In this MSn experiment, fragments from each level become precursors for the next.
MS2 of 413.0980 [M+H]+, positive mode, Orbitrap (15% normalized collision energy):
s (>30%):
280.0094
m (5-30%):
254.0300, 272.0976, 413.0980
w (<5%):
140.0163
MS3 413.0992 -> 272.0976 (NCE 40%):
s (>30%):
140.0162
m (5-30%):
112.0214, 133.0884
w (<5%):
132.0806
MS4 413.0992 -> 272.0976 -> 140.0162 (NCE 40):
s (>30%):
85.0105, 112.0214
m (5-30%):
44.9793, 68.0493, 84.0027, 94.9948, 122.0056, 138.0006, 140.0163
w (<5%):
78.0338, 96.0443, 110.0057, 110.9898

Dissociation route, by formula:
C21H21N2O3S2+ -(C6H5O2S)-> C15H16N2OS+ -(C9H10N)-> C6H6NOS+
Formula: C21H20N2O3S2
Smiles: S(=O)(=O)(c1ccccc1)N(C)c1ccsc1C(=O)Nc1ccc2c(c1)CCC2
